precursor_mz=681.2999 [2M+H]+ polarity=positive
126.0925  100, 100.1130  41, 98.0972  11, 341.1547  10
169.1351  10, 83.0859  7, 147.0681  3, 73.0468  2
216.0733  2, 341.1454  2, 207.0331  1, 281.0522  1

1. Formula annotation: C16H24N2O4S
2. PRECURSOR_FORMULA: C32H49N4O8S2+
3. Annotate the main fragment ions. 169.1351 C9H17N2O+, 126.0925 C7H12NO+, 100.1130 C6H14N+, 98.0972 C6H12N+, 83.0859 C6H11+
4. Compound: N-[2-(4-methanesulfonylphenoxy)ethyl]-2-methylpiperidine-1-carboxamide
5. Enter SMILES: CC1CCCCN1C(=O)NCCOc1ccc(S(C)(=O)=O)cc1
6. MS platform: Bruker timsTOF Pro 2
7. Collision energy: 60 eV
8. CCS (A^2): 242.1
